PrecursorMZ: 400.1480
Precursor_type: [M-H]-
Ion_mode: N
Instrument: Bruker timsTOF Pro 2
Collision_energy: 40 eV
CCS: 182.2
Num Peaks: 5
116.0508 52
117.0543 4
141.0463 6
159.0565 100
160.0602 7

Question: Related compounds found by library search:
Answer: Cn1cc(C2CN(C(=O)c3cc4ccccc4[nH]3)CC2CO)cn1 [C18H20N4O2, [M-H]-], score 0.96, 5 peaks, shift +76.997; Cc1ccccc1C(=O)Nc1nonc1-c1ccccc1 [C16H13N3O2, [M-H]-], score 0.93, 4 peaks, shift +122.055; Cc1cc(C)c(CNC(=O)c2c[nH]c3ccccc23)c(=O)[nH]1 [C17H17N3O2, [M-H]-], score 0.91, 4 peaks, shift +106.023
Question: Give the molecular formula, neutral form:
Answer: C21H21F2N3O3
Question: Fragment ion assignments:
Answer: 159.0565 C9H7N2O-; 141.0463 C9H5N2-; 116.0508 C8H6N-
Question: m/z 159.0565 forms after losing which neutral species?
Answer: C12H13F2NO2
Question: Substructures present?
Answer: amide, benzene ring, indole
Question: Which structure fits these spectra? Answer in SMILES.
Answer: CN(Cc1ccc(OC(F)F)cc1)C(=O)CCNC(=O)c1c[nH]c2ccccc12
